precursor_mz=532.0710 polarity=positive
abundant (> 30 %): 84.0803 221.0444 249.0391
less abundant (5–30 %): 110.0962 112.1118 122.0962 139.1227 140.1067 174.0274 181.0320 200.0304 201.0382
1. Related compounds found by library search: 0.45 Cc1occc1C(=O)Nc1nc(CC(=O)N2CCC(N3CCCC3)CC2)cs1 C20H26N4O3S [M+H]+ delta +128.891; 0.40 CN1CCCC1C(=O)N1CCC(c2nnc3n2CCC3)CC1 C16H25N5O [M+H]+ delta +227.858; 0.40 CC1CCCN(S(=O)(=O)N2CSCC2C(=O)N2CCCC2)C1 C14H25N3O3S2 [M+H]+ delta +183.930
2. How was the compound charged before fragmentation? [M+H]+
3. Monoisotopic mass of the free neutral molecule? 531.0631
4. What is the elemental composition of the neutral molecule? C21H21F3IN3O2
5. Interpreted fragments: 249.0391 C13H6F3NO+; 221.0444 C12H6F3N+; 84.0803 C5H10N+
6. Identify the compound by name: Cobimetinib
7. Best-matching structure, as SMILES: O=C(c1ccc(F)c(F)c1Nc1ccc(I)cc1F)N1CC(O)(C2CCCCN2)C1
8. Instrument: Orbitrap ID-X, MSn scans merged into one pseudo-MS2
9. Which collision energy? merged NCE 20/30/40/60
